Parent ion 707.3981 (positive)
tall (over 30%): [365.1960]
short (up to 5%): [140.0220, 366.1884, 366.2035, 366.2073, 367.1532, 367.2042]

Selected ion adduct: [2M+Na]+. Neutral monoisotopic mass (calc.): 342.2056. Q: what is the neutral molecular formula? C19H26N4O2. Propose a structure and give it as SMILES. CC(C)Oc1cccc(CNC2CCC(=O)NC2c2ccnn2C)c1. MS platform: Bruker timsTOF Pro 2. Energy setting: 20/40/60 eV combined.
